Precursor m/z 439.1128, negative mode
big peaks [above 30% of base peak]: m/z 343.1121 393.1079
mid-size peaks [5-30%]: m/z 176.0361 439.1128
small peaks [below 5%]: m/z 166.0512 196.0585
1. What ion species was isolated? [M+HCOO]-
2. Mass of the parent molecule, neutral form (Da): 394.1140
3. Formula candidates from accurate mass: C19H17F3N2O4 (+1.4 ppm), C16H19ClN6O4 (-2.6 ppm), C13H22N4O8S (-3.1 ppm), C20H16ClFN6 (+9.4 ppm); 183 CHNOPSFCl formulas within 10 ppm
4. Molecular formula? C19H17F3N2O4
5. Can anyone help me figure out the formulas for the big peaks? 393.1079 C19H16F3N2O4-
6. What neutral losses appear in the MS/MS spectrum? CH2O2 (formic acid from the adduct) to 393.1079
7. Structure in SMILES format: O=C(NCc1cc2c(cc1OC(F)F)OCO2)NC1CCc2cc(F)ccc21
8. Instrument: Bruker timsTOF Pro 2
9. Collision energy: 20 eV
10. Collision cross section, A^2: 194.4
